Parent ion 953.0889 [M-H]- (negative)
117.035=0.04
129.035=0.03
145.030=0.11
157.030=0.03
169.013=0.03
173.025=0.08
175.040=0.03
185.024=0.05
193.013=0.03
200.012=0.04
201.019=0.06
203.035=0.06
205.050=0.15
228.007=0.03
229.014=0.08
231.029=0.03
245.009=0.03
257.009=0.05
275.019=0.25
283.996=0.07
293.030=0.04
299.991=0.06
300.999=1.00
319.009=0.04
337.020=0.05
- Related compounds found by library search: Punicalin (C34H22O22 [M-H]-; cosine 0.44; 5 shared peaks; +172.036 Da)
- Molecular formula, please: C41H30O27
- What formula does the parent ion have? C41H29O27-
- Major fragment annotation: 169.013 C7H5O5-
- Chemical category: Tannins
- How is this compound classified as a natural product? Shikimates and Phenylpropanoids / Phenolic acids (C6-C1) / Gallotannins
- Library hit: Chebulagic acid
- Compound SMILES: O=C(O)CC1C(=O)OC2C3COC(=O)c4cc(O)c(O)c(O)c4-c4c(cc(O)c(O)c4O)C(=O)OC2C(OC(=O)c2cc(O)c(O)c4c2C1C(O)C(=O)O4)C(OC(=O)c1cc(O)c(O)c(O)c1)O3
- Instrument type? Orbitrap ID-X, MSn scans merged into one pseudo-MS2
- Which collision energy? NCE 20/30/40/60 merged
